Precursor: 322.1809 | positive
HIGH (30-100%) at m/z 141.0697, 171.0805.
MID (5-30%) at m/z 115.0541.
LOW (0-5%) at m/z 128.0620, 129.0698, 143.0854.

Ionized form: [M+H]+
Anyone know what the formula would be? C21H23NO2
Peak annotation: 171.0805 C12H11O+; 141.0697 C11H9+; 115.0541 C9H7+
Q: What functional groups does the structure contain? methoxy; secondary amine; benzene ring
Write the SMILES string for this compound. COc1ccc(CCNCc2c(OC)ccc3ccccc23)cc1
Instrument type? Orbitrap ID-X
Which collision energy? NCE 15/20/60 merged
